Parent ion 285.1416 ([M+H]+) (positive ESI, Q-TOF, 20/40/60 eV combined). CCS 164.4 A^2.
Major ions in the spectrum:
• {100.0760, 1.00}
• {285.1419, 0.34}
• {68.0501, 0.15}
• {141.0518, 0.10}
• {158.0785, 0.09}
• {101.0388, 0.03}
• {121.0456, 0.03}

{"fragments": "141.0518 C8H7F2+; 100.0760 C5H10NO+; 68.0501 C4H6N+", "formula": "C14H18F2N2O2", "smiles": "COC1CNC(C(=O)NCCc2c(F)cccc2F)C1", "name": "(2S,4S)-N-[2-(2,6-difluorophenyl)ethyl]-4-methoxypyrrolidine-2-carboxamide"}
